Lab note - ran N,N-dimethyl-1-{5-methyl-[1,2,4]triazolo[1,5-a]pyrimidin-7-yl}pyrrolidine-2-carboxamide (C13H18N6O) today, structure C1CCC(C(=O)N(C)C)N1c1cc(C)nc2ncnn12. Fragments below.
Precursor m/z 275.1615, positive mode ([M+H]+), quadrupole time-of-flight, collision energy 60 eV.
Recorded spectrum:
67.029 24
72.045 40
79.029 17
92.025 15
98.097 24
106.053 16
107.049 56
108.056 72
109.053 67
120.057 28
134.059 51
135.066 27
148.075 100
162.078 45
174.077 14
175.098 37
CCS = 159.1
